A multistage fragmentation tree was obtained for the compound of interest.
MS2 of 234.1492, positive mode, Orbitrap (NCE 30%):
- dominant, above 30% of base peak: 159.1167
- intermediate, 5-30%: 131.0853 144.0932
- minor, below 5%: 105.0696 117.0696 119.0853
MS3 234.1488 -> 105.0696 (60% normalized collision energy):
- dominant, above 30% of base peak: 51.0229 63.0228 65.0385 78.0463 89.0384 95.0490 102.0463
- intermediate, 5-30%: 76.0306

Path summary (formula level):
C14H20NO2+ -(C6H11NO2)-> C8H9+
adduct	[M+H]+
formula	C14H19NO2
smiles	c1(C2CCCN2CC(=O)O)cccc(C)c1C
